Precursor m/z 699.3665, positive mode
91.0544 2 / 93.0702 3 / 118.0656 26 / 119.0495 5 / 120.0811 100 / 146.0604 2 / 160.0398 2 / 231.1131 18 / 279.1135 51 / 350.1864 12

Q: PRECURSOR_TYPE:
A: [2M+H]+
Q: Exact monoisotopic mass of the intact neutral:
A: 349.1790
Q: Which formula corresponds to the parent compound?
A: C21H23N3O2
Q: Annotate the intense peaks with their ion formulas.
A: 350.1864 C21H24N3O2+, 279.1135 C17H15N2O2+, 231.1131 C13H15N2O2+, 120.0811 C8H10N+, 119.0495 C8H7O+, 118.0656 C8H8N+, 93.0702 C7H9+
Q: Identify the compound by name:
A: N-{[3-(pyrrolidine-1-carbonyl)phenyl]methyl}-2,3-dihydro-1H-isoindole-2-carboxamide
Q: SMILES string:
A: O=C(NCc1cccc(C(=O)N2CCCC2)c1)N1Cc2ccccc2C1
Q: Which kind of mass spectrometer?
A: Bruker timsTOF Pro 2
Q: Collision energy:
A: 60 eV
Q: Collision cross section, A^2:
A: 253.6
